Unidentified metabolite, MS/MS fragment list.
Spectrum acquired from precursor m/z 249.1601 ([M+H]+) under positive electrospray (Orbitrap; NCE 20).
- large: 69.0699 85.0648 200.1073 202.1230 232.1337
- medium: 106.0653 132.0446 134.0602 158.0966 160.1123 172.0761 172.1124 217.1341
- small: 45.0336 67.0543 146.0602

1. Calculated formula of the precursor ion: C14H21N2O2+
2. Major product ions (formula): 232.1337 C14H18NO2+; 202.1230 C13H16NO+; 200.1073 C13H14NO+; 85.0648 C5H9O+; 69.0699 C5H9+
3. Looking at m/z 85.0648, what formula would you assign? C5H9O+
4. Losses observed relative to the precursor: H3N (ammonia) to 232.1337
5. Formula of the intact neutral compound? C14H20N2O2
6. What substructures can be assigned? amide, methoxy, primary amine, benzene ring
7. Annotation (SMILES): COC1(CC(=O)Nc2cccc(CN)c2)CCC1
